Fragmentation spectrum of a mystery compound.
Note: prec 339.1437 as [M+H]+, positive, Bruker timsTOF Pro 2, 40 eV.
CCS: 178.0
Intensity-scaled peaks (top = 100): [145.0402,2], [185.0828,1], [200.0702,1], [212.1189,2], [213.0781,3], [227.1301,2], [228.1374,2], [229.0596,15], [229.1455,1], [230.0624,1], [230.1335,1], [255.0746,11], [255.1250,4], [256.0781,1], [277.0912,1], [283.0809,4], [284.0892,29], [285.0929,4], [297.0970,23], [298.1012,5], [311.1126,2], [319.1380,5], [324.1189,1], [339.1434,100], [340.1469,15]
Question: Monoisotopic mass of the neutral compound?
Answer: 338.1354
Question: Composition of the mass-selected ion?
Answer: C16H18F3N4O+
Question: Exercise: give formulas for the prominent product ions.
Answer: 319.1380 C16H17F2N4O+; 297.0970 C13H12F3N4O+; 284.0892 C12H11F3N4O+; 283.0809 C12H10F3N4O+; 255.1250 C14H15N4O+
Question: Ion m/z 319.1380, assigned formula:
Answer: C16H17F2N4O+
Question: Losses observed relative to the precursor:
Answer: FH (hydrogen fluoride) to 319.1380
Question: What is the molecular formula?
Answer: C16H17F3N4O
Question: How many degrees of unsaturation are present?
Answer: 9
Question: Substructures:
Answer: amide, benzene ring, trifluoromethyl
Question: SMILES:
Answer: O=C(CC(F)(F)F)Nc1cccc(-c2nnc3n2CCCCC3)c1
Question: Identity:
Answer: 3,3,3-trifluoro-N-(3-{5H,6H,7H,8H,9H-[1,2,4]triazolo[4,3-a]azepin-3-yl}phenyl)propanamide
